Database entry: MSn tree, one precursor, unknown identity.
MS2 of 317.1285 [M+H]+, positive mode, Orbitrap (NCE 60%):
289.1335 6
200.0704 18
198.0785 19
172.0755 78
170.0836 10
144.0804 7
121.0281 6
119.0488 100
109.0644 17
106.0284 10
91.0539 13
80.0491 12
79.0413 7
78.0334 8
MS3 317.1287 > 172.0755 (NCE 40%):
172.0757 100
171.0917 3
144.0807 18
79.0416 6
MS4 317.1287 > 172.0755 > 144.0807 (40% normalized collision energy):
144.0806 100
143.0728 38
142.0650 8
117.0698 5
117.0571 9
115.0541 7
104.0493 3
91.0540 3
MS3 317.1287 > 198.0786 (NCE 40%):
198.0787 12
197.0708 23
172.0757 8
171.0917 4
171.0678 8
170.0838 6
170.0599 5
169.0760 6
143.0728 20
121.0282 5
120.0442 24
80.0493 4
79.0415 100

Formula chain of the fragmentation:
C20H17N2O2+ -(C8H7O)-> C12H10N2O+
Formula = C20H16N2O2
Smiles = c1cc(C(=O)c2ccc(NC(=O)c3cccc(C)c3)cc2)ccn1
Name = N-(4-isonicotinoylphenyl)-3-methylbenzamide
